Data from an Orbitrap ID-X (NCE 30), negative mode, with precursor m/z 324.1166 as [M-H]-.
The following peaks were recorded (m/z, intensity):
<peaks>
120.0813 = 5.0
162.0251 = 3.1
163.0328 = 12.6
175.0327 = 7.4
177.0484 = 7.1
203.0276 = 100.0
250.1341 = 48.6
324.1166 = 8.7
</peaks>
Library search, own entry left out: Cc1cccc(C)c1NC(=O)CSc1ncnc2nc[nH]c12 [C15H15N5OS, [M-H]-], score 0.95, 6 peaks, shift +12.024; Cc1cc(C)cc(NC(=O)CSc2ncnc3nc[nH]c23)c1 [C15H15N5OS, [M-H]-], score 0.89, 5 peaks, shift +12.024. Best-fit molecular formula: C18H19N3OS. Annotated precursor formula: C18H18N3OS-. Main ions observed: 203.0276 C10H7N2OS-, 177.0484 C9H9N2S-, 175.0327 C9H7N2S-, 163.0328 C8H7N2S-, 120.0813 C8H10N-. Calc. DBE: 11. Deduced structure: Cc1ccc2nc(SCC(=O)Nc3ccc(C)c(C)c3)[nH]c2c1. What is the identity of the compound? N-(3,4-dimethylphenyl)-2-[(5-methyl-1H-benzimidazol-2-yl)sulfanyl]acetamide.
